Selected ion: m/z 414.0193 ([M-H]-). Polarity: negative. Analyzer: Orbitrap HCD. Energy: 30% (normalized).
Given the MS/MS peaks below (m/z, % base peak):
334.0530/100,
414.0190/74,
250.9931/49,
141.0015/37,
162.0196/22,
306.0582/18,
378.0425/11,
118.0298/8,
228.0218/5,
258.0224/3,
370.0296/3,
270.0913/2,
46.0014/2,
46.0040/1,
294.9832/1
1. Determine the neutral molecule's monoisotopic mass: 415.0281
2. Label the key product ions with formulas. 334.0530 C19H12NO3S-; 306.0582 C18H12NO2S-; 250.9931 C12H8ClO2S-; 162.0196 C8H4NO3-; 141.0015 C6H5O2S-
3. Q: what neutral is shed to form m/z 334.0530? CHClO2
4. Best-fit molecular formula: C20H14ClNO5S
5. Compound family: Anilides
6. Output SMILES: O=C(Nc1ccccc1C(=O)O)c1cc(S(=O)(=O)c2ccccc2)ccc1Cl
